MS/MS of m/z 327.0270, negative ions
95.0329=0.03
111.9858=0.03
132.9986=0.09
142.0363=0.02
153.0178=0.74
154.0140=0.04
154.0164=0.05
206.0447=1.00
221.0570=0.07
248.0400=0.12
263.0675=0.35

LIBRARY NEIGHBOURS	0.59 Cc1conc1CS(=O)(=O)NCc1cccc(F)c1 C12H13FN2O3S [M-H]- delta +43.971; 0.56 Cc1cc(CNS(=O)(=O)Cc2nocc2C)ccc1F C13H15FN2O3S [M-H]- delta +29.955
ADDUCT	[M-H]-
FORMULA	C13H13FN2O3S2
SMILES	CNC(=O)CS(=O)(=O)Cc1csc(-c2ccc(F)cc2)n1
INSTRUMENT	Bruker timsTOF Pro 2
COLLISION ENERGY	stepped 20/40/60 eV
CCS	173.0
